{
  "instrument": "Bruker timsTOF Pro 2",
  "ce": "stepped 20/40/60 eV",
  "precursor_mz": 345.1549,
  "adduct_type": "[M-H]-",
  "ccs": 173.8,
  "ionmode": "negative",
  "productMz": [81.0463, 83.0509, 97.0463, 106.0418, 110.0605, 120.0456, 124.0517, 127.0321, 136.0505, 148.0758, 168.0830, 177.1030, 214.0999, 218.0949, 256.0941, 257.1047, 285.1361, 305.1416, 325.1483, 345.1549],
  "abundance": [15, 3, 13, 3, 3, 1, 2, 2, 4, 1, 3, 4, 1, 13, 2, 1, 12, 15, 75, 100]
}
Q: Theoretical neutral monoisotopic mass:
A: 346.1617
Q: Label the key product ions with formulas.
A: 325.1483 C15H19F2N4O2-, 305.1416 C15H18FN4O2-, 285.1361 C15H17N4O2-, 218.0949 C11H12N3O2-, 81.0463 C4H5N2-
Q: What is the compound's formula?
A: C15H21F3N4O2
Q: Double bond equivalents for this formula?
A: 6
Q: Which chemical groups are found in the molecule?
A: amide; piperidine; pyrazole; trifluoromethyl
Q: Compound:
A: N-ethyl-1-(5-methyl-1H-pyrazole-4-carbonyl)-N-(2,2,2-trifluoroethyl)piperidine-3-carboxamide
Q: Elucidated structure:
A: CCN(CC(F)(F)F)C(=O)C1CCCN(C(=O)c2cn[nH]c2C)C1
